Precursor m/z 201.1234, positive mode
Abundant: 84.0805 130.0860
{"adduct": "[M+H]+", "formula": "C9H16N2O3", "fragments": "130.0860 C6H12NO2+, 84.0805 C5H10N+", "rdbe": "3", "groups": "carboxylic acid; urea", "smiles": "CCNC(=O)NC1(C(=O)O)CCCC1", "instrument": "Orbitrap ID-X", "collision_energy": "15% (normalized)"}
